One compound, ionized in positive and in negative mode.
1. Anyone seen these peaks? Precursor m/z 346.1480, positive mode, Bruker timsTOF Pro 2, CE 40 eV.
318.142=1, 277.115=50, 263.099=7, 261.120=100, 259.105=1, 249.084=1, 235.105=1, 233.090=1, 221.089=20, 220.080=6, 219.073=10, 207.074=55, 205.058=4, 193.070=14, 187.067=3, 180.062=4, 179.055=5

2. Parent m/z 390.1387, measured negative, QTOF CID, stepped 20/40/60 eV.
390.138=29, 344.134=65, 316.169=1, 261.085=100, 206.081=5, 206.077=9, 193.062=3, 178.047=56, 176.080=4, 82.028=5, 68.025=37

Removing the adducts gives 345.1407 from 346.1480 as [M+H]+, 345.1405 from 390.1387 as [M+HCOO]-.
What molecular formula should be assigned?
C17H17F2N5O
Product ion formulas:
from the [M+HCOO]- precursor, 344.134 C17H16F2N5O-, 261.085 C14H11F2N2O-, 206.077 C12H10F2N-, 178.047 C10H6F2N-, 68.025 C2H2N3-
Structure, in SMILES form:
Cc1cc(N2CCC(O)(Cn3ccnn3)C2)c2ccc(F)c(F)c2n1
